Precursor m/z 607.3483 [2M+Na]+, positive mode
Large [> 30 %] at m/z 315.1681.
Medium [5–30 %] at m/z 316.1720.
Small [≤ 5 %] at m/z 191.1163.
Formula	C16H24N2O3
Fragments	315.1681 C16H24N2NaO3+
Name	3-(2-methoxyphenoxy)-1-[3-(methylamino)piperidin-1-yl]propan-1-one
Smiles	CNC1CCCN(C(=O)CCOc2ccccc2OC)C1
Instrument	Bruker timsTOF Pro 2
Collision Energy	40 eV
Ccs	237.2
